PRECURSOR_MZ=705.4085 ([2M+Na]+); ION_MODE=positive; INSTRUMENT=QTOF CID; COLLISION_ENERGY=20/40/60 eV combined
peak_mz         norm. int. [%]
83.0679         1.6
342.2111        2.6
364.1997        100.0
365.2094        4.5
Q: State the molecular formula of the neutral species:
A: C20H27N3O2
Q: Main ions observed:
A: 364.1997 C20H27N3NaO2+
